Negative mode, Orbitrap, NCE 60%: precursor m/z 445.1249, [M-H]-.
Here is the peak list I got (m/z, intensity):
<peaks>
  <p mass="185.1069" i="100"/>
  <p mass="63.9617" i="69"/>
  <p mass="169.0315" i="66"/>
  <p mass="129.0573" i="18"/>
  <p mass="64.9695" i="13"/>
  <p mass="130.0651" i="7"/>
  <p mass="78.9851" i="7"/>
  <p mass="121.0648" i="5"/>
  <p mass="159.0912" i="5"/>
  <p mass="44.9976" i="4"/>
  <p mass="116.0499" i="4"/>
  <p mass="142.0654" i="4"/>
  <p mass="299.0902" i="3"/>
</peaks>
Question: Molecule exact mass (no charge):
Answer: 446.1334
Question: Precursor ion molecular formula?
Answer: C22H25N2O4S2-
Question: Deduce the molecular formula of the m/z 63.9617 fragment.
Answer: O2S-
Question: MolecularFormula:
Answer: C22H26N2O4S2
Question: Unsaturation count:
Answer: 11
Question: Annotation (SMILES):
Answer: C1C(S(=O)(=O)c2ccc(CC)cc2)C(NCCc2c[nH]c3ccccc23)CS1(=O)=O
